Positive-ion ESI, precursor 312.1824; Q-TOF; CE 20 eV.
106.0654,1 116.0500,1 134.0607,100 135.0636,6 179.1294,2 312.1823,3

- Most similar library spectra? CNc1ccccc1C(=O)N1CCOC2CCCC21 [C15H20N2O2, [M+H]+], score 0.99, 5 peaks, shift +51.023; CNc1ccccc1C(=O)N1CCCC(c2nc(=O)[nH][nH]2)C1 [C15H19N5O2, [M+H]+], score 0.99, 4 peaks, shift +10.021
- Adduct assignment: [M+H]+
- What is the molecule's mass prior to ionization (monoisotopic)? 311.1746
- Possible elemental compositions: C17H21N5O (+1.6 ppm), C13H29NO5S (-4.9 ppm), C16H25NO5 (+5.9 ppm), C10H26N5O4P (+9.3 ppm); 20 CHNOPSFCl formulas within 10 ppm
- Chemical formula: C17H21N5O
- Label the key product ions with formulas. 134.0607 C8H8NO+
- Can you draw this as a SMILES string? CNc1ccccc1C(=O)N1CCN(c2nccnc2C)CC1
